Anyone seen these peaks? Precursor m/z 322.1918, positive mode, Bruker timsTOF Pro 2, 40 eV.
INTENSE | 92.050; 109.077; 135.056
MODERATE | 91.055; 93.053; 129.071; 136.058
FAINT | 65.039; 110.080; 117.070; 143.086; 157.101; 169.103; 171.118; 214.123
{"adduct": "[M+H]+", "fragments": "135.056 C7H7N2O+, 109.077 C6H9N2+, 92.050 C6H6N+", "formula": "C20H23N3O", "rdbe": "11", "groups": "urea, benzene ring, pyridine", "smiles": "O=C(NCc1ccccn1)N1CC2CCCCC21c1ccccc1", "name": "6-phenyl-N-[(pyridin-2-yl)methyl]-7-azabicyclo[4.2.0]octane-7-carboxamide"}
